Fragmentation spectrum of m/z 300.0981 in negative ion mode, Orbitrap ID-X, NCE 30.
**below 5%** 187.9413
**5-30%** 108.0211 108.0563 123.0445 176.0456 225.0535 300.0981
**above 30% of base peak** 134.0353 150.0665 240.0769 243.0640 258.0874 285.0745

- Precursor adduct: [M-H]-
- What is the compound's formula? C15H15N3O4
- What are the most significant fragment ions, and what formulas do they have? 285.0745 C14H11N3O4-, 258.0874 C13H12N3O3-, 240.0769 C13H10N3O2-, 225.0535 C12H7N3O2-, 123.0445 C7H7O2-
- Proposed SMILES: c1cc(OC)cc(C(N)=O)c1Oc1ncccc1NC(C)=O
